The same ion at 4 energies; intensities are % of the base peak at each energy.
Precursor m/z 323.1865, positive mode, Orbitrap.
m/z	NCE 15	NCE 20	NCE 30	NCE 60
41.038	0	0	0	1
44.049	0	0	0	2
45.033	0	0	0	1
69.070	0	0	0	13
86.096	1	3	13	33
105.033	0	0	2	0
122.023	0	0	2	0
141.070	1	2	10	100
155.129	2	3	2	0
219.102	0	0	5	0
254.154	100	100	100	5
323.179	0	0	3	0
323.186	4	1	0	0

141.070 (C11H9+) becomes the base peak at high energy, while 254.154 (C17H20NO+) holds that role at low energy.
ADDUCT	[M+H]+
FORMULA	C19H22N4O
SMILES	CC(C)C(Cn1ccnn1)NC(=O)Cc1cccc2ccccc12
